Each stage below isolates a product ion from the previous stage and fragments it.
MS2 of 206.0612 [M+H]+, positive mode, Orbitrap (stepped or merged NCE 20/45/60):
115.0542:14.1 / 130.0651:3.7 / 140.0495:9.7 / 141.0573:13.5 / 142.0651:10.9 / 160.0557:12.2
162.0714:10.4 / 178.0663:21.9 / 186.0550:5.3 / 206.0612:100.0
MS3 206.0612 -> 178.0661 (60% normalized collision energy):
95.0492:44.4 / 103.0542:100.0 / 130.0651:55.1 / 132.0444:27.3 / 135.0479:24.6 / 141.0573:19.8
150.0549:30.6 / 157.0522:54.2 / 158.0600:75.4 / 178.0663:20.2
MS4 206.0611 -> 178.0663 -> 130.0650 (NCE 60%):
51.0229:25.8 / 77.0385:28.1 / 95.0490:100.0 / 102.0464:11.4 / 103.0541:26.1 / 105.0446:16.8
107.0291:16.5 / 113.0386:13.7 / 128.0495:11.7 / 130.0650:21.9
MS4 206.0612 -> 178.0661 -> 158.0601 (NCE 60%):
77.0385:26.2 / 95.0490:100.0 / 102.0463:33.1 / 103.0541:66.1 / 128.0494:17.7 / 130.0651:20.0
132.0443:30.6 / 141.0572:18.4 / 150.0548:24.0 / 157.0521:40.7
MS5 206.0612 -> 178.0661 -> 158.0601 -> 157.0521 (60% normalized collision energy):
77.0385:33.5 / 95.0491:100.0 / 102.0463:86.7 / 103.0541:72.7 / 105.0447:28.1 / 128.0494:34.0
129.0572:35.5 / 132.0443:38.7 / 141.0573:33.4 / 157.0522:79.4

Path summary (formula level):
C11H9FNO2+ -(CO)-> C10H9FNO+ -(CHFO)-> C9H8N+
C11H9FNO2+ -(CO)-> C10H9FNO+ -(FH)-> C10H8NO+ -(H)-> C10H7NO+
{"formula": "C11H8FNO2", "smiles": "Cc1cc(F)c2ncc(C(=O)O)cc2c1"}
